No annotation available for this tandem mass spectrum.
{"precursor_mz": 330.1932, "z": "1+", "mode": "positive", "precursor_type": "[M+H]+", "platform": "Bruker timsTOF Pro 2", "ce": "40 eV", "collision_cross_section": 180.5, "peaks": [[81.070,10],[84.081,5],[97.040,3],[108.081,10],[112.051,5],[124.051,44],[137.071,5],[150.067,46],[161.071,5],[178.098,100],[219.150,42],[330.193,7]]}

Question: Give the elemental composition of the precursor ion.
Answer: C17H24N5O2+
Question: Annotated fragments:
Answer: 219.150 C13H19N2O+; 178.098 C9H12N3O+; 150.067 C7H8N3O+; 124.051 C5H6N3O+; 81.070 C6H9+
Question: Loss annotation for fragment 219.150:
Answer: C4H5N3O
Question: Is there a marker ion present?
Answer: 84.081 = tetrahydropyridinium (piperidine type)
Question: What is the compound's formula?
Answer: C17H23N5O2
Question: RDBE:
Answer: 9
Question: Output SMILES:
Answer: N#CC1(C(=O)NC2CCCN(c3ncc[nH]c3=O)C2)CCCCC1
Question: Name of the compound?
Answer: 1-cyano-N-[1-(3-oxo-3,4-dihydropyrazin-2-yl)piperidin-3-yl]cyclohexane-1-carboxamide
